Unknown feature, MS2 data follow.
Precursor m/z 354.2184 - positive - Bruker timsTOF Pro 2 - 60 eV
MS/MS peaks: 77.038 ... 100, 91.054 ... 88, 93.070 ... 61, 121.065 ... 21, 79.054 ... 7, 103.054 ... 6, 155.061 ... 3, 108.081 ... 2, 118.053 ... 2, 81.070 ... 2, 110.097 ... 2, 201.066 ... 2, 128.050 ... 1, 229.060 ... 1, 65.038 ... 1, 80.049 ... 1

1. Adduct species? [M+H]+
2. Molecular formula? C21H27N3O2
3. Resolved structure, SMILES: OCc1ccc(CN2CC3CCCC3(c3nc(CC4CC4)no3)C2)cc1
